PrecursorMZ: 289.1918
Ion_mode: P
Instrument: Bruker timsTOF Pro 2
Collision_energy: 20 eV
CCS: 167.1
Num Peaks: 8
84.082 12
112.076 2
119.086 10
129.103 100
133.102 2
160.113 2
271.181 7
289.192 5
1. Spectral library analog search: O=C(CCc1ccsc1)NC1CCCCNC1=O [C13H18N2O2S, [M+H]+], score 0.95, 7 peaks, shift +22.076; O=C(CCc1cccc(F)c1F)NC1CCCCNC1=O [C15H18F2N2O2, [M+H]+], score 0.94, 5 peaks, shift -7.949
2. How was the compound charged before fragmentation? [M+H]+
3. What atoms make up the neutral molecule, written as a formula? C17H24N2O2
4. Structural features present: amide, lactam, benzene ring
5. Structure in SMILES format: Cc1ccc(CCC(=O)NC2CCCCNC2=O)c(C)c1
